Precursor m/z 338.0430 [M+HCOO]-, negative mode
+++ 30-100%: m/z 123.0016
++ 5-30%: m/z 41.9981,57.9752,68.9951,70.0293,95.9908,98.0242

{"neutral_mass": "293.0446", "formula": "C10H10F3N3O2S", "fragments": "98.0242 C4H4NO2-, 70.0293 C3H4NO-, 68.9951 CF3-, 41.9981 CNO-", "groups": "amide, alcohol, imidazole, thiazole, trifluoromethyl", "smiles": "CC(O)(CNC(=O)c1csc2cncn12)C(F)(F)F", "instrument": "Orbitrap ID-X", "collision_energy": "60% (normalized)"}
